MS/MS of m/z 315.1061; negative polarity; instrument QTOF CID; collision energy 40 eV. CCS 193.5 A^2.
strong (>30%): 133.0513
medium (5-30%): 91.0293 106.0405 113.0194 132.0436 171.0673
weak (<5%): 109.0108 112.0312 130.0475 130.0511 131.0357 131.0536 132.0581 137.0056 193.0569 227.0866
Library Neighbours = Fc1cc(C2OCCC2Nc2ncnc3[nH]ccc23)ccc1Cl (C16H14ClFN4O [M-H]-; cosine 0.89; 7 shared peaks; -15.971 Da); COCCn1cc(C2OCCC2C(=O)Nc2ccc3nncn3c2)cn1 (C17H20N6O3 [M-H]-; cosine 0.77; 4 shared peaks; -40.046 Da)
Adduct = [M-H]-
Formula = C16H14F2N4O
Precursor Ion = C16H13F2N4O-
Groups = benzene ring, pyrimidine, aryl fluoride
Smiles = N(c1ncnc2[nH]ccc12)C1CCOC1c1ccc(F)c(F)c1
